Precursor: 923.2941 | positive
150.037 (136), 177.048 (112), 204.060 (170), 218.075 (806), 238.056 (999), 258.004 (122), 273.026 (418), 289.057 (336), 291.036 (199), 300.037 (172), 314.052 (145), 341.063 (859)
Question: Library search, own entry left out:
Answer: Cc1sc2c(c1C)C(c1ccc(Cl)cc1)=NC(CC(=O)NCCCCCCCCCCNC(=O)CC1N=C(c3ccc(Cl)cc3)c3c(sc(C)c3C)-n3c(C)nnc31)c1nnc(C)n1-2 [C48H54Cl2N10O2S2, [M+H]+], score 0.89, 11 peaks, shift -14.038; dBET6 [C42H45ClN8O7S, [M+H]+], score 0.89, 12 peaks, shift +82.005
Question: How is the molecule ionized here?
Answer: [M+H]+
Question: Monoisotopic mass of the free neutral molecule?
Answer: 922.2875
Question: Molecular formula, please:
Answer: C46H47ClN8O9S
Question: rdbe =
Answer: 27
Question: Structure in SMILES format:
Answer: Cc1sc2c(c1C)C(c1ccc(Cl)cc1)=NC(CC(=O)Nc1ccc(OCCOCCOCCOCCNc3cccc4c3C(=O)N(C3CCC(=O)NC3=O)C4=O)cc1)c1nnc(C)n1-2
Question: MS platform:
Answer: Orbitrap ID-X
Question: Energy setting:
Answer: NCE 60
